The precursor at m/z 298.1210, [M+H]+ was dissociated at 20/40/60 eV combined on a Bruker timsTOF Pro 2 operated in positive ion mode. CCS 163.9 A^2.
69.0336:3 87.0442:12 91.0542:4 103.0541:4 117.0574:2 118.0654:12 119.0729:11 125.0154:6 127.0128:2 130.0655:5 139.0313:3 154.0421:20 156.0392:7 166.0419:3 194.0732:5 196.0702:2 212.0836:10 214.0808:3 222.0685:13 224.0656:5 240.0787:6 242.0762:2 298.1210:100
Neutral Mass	297.1132
Candidate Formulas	C8H20ClN7OS (-0.4 ppm), C15H20ClNO3 (+1.9 ppm), C12H21ClFNO4 (-2.0 ppm), C11H21F2N3S2 (-2.6 ppm), C8H14F3N7O2 (-8.0 ppm); 31 CHNOPSFCl formulas within 10 ppm
Formula	C15H20ClNO3
Precursor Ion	C15H21ClNO3+
Diagnostic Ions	125.0154 = chlorobenzyl; 91.0542 = benzyl/tropylium
Groups	carboxylic acid, tertiary amine, benzene ring, morpholine, aryl chloride
Smiles	c1cccc(C2CN(CCCC(=O)O)C(C)CO2)c1Cl
